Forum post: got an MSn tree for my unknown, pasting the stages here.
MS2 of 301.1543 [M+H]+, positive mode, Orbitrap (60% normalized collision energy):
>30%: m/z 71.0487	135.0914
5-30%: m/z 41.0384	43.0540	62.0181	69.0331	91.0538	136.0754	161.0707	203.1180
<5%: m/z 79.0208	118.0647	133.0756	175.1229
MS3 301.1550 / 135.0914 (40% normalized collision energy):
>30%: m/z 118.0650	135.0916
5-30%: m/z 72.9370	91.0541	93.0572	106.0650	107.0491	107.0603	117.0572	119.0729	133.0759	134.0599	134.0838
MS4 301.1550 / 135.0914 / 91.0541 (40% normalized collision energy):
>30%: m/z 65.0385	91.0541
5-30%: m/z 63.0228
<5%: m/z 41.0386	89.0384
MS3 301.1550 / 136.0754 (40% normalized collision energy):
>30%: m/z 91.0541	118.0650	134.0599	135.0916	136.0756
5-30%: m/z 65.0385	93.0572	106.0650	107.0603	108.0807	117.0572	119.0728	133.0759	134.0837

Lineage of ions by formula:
C17H21N2O3+, minus C9H10O3 gives C8H11N2+, minus CH4N2 gives C7H7+
FORMULA: C17H20N2O3
SMILES: O=C(Nc1ccc2c(c1)N(C(=O)C1CCCO1)CC2)C1CC1
